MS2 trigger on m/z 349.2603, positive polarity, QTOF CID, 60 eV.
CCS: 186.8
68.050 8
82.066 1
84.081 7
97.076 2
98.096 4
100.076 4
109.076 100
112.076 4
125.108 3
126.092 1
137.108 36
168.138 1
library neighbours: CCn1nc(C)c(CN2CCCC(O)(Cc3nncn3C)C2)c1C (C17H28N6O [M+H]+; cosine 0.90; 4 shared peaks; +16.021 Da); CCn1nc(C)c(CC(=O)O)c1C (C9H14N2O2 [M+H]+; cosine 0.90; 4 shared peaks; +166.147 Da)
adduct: [M+H]+
formula: C19H32N4O2
diagnostic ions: 84.081 = tetrahydropyridinium (piperidine type)
smiles: CCn1nc(C)c(CNC(=O)C(CC(C)C)N2CCCCC2=O)c1C
